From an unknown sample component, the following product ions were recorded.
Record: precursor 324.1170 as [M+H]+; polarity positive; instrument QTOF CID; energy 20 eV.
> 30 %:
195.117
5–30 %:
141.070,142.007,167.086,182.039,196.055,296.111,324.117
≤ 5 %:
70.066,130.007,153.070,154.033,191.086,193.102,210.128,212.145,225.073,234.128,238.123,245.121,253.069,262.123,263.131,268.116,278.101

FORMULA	C18H17N3OS
SMILES	O=C(c1csnn1)N1CCCC1Cc1cccc2ccccc12
NAME	4-{2-[(naphthalen-1-yl)methyl]pyrrolidine-1-carbonyl}-1,2,3-thiadiazole
